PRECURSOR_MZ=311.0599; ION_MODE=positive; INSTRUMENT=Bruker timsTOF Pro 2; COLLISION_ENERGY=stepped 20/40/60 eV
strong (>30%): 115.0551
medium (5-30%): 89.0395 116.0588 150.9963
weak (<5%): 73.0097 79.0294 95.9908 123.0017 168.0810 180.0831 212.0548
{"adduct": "[M+H]+", "precursor_ion": "C15H11N4O2S+", "formula": "C15H10N4O2S", "rdbe": "13", "smiles": "O=C(OCC#Cc1ccccc1)c1sccc1-n1cnnn1", "name": "3-phenylprop-2-yn-1-yl 3-(1H-1,2,3,4-tetrazol-1-yl)thiophene-2-carboxylate"}
